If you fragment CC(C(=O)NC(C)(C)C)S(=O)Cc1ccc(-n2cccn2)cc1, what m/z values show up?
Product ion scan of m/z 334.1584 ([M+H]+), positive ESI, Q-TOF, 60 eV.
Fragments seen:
{157.0765, 100} {130.0655, 49} {128.0627, 37} {103.0547, 29} {90.0468, 19} {127.0547, 17} {142.0529, 8} {77.0386, 7}
